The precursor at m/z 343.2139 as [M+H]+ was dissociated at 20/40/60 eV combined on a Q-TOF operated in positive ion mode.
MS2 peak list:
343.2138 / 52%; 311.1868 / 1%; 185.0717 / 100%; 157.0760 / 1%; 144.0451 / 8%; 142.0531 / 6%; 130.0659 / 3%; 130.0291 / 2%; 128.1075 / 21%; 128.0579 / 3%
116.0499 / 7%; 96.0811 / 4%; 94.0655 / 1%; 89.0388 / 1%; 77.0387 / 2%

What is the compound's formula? C19H26N4O2. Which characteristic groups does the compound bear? amide; methoxy; tertiary amine; benzene ring; pyrrolidine; pyrazole. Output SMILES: COC1CC(CN(C)C(=O)c2cn(C)nc2-c2ccccc2)N(C)C1. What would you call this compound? N-{[(2S,4S)-4-methoxy-1-methylpyrrolidin-2-yl]methyl}-N,1-dimethyl-3-phenyl-1H-pyrazole-4-carboxamide.
